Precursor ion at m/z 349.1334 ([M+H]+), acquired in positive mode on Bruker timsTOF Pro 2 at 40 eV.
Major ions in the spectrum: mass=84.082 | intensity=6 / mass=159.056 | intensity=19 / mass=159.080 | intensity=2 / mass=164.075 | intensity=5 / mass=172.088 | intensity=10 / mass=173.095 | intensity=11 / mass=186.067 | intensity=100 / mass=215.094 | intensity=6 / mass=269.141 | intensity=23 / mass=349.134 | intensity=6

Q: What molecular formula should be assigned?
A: C16H20N4O3S
Q: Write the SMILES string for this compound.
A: Cc1ccc(-n2cnnc2)c(C(=O)N2CCCC(S(C)(=O)=O)C2)c1
